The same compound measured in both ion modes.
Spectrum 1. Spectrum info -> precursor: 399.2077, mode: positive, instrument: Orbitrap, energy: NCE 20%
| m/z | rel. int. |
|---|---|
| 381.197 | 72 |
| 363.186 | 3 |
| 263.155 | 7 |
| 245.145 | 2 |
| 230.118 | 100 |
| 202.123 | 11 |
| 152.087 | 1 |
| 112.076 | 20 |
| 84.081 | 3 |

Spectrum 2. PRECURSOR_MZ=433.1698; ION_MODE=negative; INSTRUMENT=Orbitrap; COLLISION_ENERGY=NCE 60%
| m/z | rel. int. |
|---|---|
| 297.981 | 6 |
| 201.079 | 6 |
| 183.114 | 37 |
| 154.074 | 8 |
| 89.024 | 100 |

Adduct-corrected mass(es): 398.2004 from 399.2077 as [M+H]+; 398.2004 from 433.1698 as [M+Cl]-.
FORMULA	C23H27FN2O3
FRAGMENTS	from the [M+H]+ precursor, 381.197 C23H26FN2O2+, 263.155 C15H20FN2O+, 230.118 C14H16NO2+, 202.123 C13H16NO+, 112.076 C6H10NO+
SMILES	CC(O)(CNC(=O)C1CCCN(C(=O)Cc2ccccc2)C1)c1ccc(F)cc1
